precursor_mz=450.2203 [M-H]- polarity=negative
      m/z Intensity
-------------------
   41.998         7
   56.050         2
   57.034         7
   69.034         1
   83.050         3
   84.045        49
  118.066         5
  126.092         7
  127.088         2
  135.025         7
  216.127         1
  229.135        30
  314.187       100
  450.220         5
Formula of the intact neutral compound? C26H30FN3O3. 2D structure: O=C(NC(CN1CCCC1=O)c1ccccc1)C1CCCN(C(=O)Cc2ccc(F)cc2)C1. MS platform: Orbitrap ID-X, MSn scans merged into one pseudo-MS2. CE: merged NCE 20/30/40/60.
